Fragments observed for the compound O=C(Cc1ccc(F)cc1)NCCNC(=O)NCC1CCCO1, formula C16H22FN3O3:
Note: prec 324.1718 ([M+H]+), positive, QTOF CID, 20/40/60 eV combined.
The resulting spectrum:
intense (>30%): m/z 87.0555 [C3H7N2O+] 102.0919 [C5H12NO+] 109.0453 [C7H6F+] 180.0826 [C10H11FNO+] 197.1090 [C10H14FN2O+]
moderate (5-30%): m/z 85.0651 [C5H9O+] 223.0885 [C11H12FN2O2+] 324.1719 [C16H23FN3O3+]
faint (<5%): m/z 67.0546 [C5H7+] 83.0293 84.0809 [C5H10N+]
Ion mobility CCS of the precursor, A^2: 180.7
